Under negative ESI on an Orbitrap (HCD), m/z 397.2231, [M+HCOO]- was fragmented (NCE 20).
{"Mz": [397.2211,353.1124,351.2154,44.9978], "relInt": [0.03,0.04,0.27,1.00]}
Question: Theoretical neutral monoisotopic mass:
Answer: 352.2250
Question: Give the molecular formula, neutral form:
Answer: C20H32O5
Question: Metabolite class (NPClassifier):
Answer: Terpenoids > Diterpenoids
Question: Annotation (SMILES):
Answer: CC(=O)C=CC1C(C)(O)C(O)C(OC(C)=O)C2C(C)(C)CCCC21C
Question: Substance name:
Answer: Sterebin B
Question: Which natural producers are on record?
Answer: Stevia rebaudiana
